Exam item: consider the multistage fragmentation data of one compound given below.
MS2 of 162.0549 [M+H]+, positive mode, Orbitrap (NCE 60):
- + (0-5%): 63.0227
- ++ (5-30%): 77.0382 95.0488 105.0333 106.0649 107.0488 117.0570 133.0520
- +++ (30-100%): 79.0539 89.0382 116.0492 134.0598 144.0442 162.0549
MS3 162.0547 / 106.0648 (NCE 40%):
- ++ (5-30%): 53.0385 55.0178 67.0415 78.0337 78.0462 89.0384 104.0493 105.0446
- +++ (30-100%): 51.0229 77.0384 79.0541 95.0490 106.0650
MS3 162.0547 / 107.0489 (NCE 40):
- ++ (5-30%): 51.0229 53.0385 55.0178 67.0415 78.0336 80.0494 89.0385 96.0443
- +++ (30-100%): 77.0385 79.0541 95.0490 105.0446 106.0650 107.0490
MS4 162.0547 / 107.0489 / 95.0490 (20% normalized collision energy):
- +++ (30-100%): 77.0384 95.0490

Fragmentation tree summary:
C9H8NO2+, minus C2O2 gives C7H8N+
C9H8NO2+, minus C2HNO gives C7H7O+, minus C gives C6H7O+
1. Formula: C9H7NO2
2. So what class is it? Organoheterocyclic compounds / Quinolines and derivatives
3. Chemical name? Jineol
4. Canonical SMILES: Oc1cnc2c(O)cccc2c1
